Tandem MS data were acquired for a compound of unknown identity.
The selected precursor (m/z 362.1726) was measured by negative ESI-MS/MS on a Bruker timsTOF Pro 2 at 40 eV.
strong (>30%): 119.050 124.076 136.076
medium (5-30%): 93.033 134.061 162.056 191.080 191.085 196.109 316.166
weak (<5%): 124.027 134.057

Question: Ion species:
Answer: [M+HCOO]-
Question: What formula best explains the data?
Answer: C17H23N3O3
Question: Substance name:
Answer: 3-[(4-tert-butyl-1,3-oxazol-2-yl)methyl]-1-[(1S)-1-(3-hydroxyphenyl)ethyl]urea
Question: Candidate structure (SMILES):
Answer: c1oc(CNC(=O)NC(C)c2cccc(O)c2)nc1C(C)(C)C
